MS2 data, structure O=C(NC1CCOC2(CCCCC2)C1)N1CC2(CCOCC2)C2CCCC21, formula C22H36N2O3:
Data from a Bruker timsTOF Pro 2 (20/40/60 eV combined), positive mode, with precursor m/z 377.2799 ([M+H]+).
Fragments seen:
79.0546(0.05) "C6H7+" / 91.0546(0.03) "C7H7+" / 93.0703(0.08) "C7H9+" / 107.0862(0.06) "C8H11+" / 109.1018(0.03) "C8H13+" / 121.1020(0.11) "C9H13+" / 135.1175(0.07) "C10H15+" / 151.1128(0.09) "C10H15O+" / 153.1284(0.07) "C10H17O+" / 164.1079(0.04) "C10H14NO+" / 178.1232(0.04) "C11H16NO+" / 190.1235(0.05) "C12H16NO+" / 208.1344(0.48) "C12H18NO2+" / 225.1609(1.00) "C12H21N2O2+" / 281.1874(0.12) "C15H25N2O3+" / 377.2814(0.88) "C22H37N2O3+"
Collision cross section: 195.3
